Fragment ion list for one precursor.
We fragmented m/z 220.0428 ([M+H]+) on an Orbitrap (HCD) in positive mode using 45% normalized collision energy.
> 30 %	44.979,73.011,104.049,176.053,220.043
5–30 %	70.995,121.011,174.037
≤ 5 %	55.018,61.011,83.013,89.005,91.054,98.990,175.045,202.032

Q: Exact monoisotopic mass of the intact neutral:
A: 219.0354
Q: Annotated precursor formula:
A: C11H10NO2S+
Q: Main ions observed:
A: 176.053 C10H10NS+, 174.037 C10H8NS+
Q: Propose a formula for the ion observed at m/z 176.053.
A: C10H10NS+
Q: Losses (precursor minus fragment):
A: CO2 (carbon dioxide) to 176.053, CH2O2 (formic acid (or H2O + CO)) to 174.037
Q: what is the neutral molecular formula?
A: C11H9NO2S
Q: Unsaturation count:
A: 8
Q: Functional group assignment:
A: carboxylic acid, benzene ring, thiazole
Q: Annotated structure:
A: Cc1nc(-c2ccccc2)sc1C(=O)O
